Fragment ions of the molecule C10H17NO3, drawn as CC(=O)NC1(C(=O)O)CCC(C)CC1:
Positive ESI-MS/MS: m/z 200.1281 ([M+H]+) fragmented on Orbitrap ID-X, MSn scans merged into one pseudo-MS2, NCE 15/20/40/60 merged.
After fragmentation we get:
mz = [43.0178, 55.0542, 56.0494, 67.0541, 93.0698, 95.0854, 112.1120, 154.1225, 158.1175, 182.1176, 200.1281]
intensity = [5, 6, 6, 18, 3, 33, 100, 47, 14, 3, 5]
ann = ["C2H3O+", "C4H7+", "C3H6N+", "C5H7+", "C7H9+", "C7H11+", "C7H14N+", "C9H16NO+", "C8H16NO2+", "C10H16NO2+", "C10H18NO3+"]
